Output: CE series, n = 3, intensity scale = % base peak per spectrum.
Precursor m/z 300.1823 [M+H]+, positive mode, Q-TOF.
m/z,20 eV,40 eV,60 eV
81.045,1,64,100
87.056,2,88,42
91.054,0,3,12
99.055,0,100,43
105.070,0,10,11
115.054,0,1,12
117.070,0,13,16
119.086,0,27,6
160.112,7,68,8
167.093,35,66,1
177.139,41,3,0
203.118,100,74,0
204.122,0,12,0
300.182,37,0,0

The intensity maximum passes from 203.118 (C12H15N2O+) at low energy to 81.045 (C4H5N2+) at high energy.
formula: C16H21N5O
smiles: C1c2ccccc2CCN1CCNC(=O)NCc1cc[nH]n1
